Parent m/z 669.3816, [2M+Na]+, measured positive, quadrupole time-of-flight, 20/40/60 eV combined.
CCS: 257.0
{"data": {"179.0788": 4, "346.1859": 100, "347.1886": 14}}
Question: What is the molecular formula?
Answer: C15H25N5O3
Question: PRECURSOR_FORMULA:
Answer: C30H50N10NaO6+
Question: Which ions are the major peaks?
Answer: 346.1859 C15H25N5NaO3+
